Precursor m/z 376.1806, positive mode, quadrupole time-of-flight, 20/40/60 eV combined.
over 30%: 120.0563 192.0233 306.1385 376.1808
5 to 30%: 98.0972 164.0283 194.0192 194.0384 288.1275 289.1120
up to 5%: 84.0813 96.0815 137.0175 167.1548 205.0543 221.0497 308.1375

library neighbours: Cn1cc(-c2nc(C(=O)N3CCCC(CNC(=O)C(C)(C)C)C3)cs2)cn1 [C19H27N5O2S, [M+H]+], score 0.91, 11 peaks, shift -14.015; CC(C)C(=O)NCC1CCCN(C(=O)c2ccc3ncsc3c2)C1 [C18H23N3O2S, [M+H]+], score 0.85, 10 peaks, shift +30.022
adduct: [M+H]+
candidate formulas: C18H25N5O2S (+1.1 ppm), C16H32Cl2FNO3 (-2.7 ppm), C25H26ClN (-5.5 ppm), C22H27ClFNO (-8.5 ppm); 72 CHNOPSFCl formulas within 10 ppm
formula: C18H25N5O2S
precursor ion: C18H26N5O2S+
fragments: 306.1385 C14H20N5OS+; 289.1120 C14H17N4OS+; 192.0233 C8H6N3OS+
smiles: CC(C)C(=O)NCC1CCCN(C(=O)c2csc(-c3cnn(C)c3)n2)C1
name: 2-methyl-N-({1-[2-(1-methyl-1H-pyrazol-4-yl)-1,3-thiazole-4-carbonyl]piperidin-3-yl}methyl)propanamide
